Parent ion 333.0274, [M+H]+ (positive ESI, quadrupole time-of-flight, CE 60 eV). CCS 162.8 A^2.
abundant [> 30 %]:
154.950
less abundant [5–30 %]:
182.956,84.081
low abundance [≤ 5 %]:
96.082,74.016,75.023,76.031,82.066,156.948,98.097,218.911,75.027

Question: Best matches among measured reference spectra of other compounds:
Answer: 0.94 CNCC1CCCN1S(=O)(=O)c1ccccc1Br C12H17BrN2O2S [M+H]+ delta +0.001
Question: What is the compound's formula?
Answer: C12H17BrN2O2S
Question: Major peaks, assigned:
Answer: 154.950 C6H4Br+; 96.082 C6H10N+; 84.081 C5H10N+
Question: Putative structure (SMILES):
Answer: NCC1CCCCN1S(=O)(=O)c1ccccc1Br
